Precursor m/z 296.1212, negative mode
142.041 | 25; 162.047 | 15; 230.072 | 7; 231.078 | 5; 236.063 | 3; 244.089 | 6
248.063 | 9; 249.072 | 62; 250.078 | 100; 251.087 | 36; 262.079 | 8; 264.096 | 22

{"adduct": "[M-H]-", "candidate_formulas": "C9H18ClF2N7 (+1.5 ppm), C17H16FN3O (+2.5 ppm), C9H15N9O3 (-4.4 ppm), C12H16F5N3 (+6.9 ppm); 26 CHNOPSFCl formulas within 10 ppm", "formula": "C17H16FN3O", "smiles": "OCCCc1cccc(Nc2ncnc3c(F)cccc23)c1", "instrument": "Bruker timsTOF Pro 2", "collision_energy": "60 eV", "ccs": "168.1"}
